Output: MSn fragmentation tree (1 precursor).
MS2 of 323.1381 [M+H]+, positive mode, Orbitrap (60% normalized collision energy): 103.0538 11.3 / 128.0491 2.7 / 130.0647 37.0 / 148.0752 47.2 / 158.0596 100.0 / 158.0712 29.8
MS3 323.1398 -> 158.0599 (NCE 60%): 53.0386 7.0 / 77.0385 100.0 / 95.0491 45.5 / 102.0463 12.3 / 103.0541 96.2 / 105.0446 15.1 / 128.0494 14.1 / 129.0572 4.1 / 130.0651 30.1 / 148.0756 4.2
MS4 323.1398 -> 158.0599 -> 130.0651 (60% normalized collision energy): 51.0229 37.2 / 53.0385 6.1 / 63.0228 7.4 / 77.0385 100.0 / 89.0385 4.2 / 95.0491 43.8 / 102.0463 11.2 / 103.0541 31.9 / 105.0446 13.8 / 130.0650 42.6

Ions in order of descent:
C19H19N2O3+ -(C9H11NO2)-> C10H8NO+ -(CO)-> C9H8N+
{"formula": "C19H18N2O3", "class": "Organic acids and derivatives > Carboxylic acids and derivatives", "name": "EiM08-36796", "smiles": "Cn1ccc2cc(C(=O)NC(Cc3ccccc3)C(=O)O)ccc21"}
